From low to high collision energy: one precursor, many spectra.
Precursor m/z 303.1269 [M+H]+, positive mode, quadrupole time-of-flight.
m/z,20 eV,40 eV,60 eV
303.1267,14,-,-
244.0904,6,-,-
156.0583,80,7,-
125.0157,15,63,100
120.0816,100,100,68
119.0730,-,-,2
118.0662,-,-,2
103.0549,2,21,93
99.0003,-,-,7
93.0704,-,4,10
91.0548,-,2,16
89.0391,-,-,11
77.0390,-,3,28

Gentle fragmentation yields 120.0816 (C8H10N+) as the main ion, while stronger fragmentation makes 125.0157 (C7H6Cl+) the main ion.
formula	C17H19ClN2O
smiles	c1cc(Cl)cc(CN(C)C(=O)C(N)Cc2ccccc2)c1
